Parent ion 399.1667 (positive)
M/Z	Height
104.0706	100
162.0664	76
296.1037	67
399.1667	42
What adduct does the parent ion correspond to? [M+H]+. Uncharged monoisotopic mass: 398.1590. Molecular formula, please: C20H22N4O5. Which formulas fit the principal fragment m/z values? 296.1037 C16H14N3O3+; 162.0664 C8H8N3O+; 104.0706 C4H10NO2+. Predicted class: Depsides and depsidones. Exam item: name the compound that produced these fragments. Camostat Mesilate. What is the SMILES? O(CC(=O)N(C)C)C(=O)Cc1ccc(OC(=O)c2ccc(N=C(N)N)cc2)cc1. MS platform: Orbitrap ID-X. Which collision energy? NCE 20%.
